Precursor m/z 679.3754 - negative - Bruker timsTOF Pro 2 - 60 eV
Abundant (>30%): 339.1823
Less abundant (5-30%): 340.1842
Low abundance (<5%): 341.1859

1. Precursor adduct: [2M-H]-
2. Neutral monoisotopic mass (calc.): 340.1899
3. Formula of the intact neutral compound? C19H24N4O2
4. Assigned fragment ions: 339.1823 C19H23N4O2-
